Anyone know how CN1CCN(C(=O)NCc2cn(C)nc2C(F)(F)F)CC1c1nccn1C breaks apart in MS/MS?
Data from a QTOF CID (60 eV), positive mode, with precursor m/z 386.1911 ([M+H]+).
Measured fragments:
     Ion m/z            I        label
     259.117            5  C11H14F3N4+
     163.048          100    C6H6F3N2+
     141.090           20
      99.092           31     C5H11N2+
      98.084           65     C5H10N2+
      97.077           38      C5H9N2+
      83.061           68      C4H7N2+
      70.066           10       C4H8N+
CCS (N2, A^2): 181.5
